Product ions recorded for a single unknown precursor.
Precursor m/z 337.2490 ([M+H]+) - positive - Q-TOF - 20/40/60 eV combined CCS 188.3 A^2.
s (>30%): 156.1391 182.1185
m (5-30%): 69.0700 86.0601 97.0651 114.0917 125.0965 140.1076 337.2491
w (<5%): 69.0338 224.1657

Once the [M+H]+ adduct is accounted for, M = 337.2490 - 1.0073 = 336.2417 Da.
Mass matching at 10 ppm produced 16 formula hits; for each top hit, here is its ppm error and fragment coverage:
C12H32N8OS -0.8 ppm, 57%
C19H32N2O3 +1.3 ppm, 100%
C13H33N6O2P +4.3 ppm, 55%
C12H29FN8O2 +5.9 ppm, 57%
C15H28N8O +9.3 ppm, 55%
C19H32N2O3 is favoured by the fragmentation data (+1.3 ppm; RDBE 5).
Going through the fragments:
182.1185 C10H16NO2+, loss of C9H17NO
156.1391 C9H18NO+, loss of C10H15NO2
140.1076 C8H14NO+, loss of C11H19NO2
125.0965 C8H13O+, loss of C11H20N2O2
114.0917 C6H12NO+, loss of C13H21NO2
97.0651 C6H9O+, loss of C13H24N2O2
86.0601 C4H8NO+, loss of C15H25NO2
69.0700 C5H9+, loss of C14H24N2O3
69.0338 C4H5O+, loss of C15H28N2O2
Matched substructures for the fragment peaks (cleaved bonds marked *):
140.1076 *C(C)NC(=O)C1CCCC1
125.0965 *C1C2CCOC2C1(C)C
114.0917 *NC(=O)C1CCCC1
97.0651 *C(=O)C1CCCC1
The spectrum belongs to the C19H32N2O3 compound CC(CC(=O)N(C)C1C2CCOC2C1(C)C)NC(=O)C1CCCC1.
